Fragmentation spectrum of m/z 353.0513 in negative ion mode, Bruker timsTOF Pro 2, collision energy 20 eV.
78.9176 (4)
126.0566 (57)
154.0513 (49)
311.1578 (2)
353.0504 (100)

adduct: [M-H]-
formula: C15H19BrN2O3
smiles: CN(Cc1ccccc1Br)C(=O)CN1CCCC1C(=O)O
